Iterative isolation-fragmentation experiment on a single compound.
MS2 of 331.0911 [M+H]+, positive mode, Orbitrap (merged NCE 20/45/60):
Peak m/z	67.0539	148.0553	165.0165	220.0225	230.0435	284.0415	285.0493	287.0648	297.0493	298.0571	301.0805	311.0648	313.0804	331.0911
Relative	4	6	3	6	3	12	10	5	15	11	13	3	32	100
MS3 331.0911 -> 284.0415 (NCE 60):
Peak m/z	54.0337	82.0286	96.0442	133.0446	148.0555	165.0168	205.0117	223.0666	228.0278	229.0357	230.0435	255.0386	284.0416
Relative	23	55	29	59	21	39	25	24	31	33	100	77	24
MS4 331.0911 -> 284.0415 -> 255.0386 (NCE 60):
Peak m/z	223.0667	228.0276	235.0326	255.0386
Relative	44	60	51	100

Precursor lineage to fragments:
C17H16FN2O2S+ -(C2H7O)-> C15H9FN2OS+ -(CHO)-> C14H8FN2S+
Based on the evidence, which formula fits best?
C17H15FN2O2S
Proposed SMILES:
O=c1[nH]c(C2CCOCC2)nc2cc(-c3ccc(F)cc3)sc12
